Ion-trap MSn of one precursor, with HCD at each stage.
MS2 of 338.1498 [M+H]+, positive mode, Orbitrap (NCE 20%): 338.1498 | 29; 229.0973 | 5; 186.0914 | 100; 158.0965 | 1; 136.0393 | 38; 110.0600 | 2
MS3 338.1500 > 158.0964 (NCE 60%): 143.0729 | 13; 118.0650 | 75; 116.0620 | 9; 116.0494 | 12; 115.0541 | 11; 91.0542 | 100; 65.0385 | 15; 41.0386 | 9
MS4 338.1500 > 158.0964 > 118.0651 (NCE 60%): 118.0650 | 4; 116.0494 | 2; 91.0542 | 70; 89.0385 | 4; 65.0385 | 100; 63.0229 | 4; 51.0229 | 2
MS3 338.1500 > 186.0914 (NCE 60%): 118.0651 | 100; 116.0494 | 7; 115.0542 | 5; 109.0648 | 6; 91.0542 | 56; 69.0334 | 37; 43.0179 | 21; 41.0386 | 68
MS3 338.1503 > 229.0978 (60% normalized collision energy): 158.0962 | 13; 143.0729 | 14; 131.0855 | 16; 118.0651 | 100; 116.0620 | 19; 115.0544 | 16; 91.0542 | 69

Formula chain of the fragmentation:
C19H20N3O3+ -(C8H8N2O3)-> C11H12N+ -(C3H4)-> C8H8N+
C19H20N3O3+ -(C7H8N2O2)-> C12H12NO+
C19H20N3O3+ -(C6H7NO)-> C13H13N2O2+
1. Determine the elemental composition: C19H19N3O3
2. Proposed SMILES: Cc1ccc(-c2nc(CCNC(=O)c3ccc(=O)n(C)c3)co2)cc1
